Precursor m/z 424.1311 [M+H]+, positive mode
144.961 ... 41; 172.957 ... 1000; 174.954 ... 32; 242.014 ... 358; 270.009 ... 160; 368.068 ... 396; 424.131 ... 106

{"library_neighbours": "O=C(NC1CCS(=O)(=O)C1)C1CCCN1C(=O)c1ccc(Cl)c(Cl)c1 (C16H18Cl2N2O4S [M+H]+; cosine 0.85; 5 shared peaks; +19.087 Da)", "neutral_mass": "423.1229", "candidate_formulas": "C13H27ClFN3O7S (-1.0 ppm), C19H23Cl2N5O2 (+2.2 ppm), C18H17N9O2S (+2.9 ppm), C12H25ClF3N7S2 (-3.6 ppm), C16H29Cl2F2NO3S (+5.9 ppm); 205 CHNOPSFCl formulas within 10 ppm", "formula": "C19H23Cl2N5O2", "groups": "amide, benzene ring, pyrrolidine, aryl chloride", "name": "N-[(1-tert-butyl-1H-1,2,4-triazol-5-yl)methyl]-1-(2,5-dichlorobenzoyl)pyrrolidine-2-carboxamide", "smiles": "CC(C)(C)n1ncnc1CNC(=O)C1CCCN1C(=O)c1cc(Cl)ccc1Cl", "instrument": "Bruker timsTOF Pro 2", "collision_energy": "20/40/60 eV combined", "ccs": "198.3"}
